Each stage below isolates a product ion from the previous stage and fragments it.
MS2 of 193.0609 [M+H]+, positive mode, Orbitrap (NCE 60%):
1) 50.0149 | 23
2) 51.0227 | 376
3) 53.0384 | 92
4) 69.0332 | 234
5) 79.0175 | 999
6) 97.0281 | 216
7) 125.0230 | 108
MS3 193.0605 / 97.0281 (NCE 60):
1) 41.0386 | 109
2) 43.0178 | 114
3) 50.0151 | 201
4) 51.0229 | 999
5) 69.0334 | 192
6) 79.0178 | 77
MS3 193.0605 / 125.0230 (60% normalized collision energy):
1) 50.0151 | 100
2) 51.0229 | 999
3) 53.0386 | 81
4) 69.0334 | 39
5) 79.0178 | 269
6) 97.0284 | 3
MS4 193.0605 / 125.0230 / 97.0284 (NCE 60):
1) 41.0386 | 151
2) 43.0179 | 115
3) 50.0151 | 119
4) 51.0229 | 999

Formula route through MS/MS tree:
C9H9N2O3+, minus C4H4N2O gives C5H5O2+
C9H9N2O3+, minus C3H4N2 gives C6H5O3+, minus CO gives C5H5O2+
Formula	C9H8N2O3
Smiles	n1(Cc2ccc(C(=O)O)o2)cccn1
